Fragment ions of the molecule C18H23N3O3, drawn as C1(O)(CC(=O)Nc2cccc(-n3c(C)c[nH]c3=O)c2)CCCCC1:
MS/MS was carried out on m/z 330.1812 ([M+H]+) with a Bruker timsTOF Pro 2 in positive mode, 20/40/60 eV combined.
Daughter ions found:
[95.086,5%](C7H11+) [130.065,7%](C9H8N+) [145.076,8%](C9H9N2+) [173.072,19%](C10H9N2O+) [190.098,32%](C10H12N3O+) [200.081,8%](C11H10N3O+) [216.077,28%](C11H10N3O2+) [312.171,100%](C18H22N3O2+).
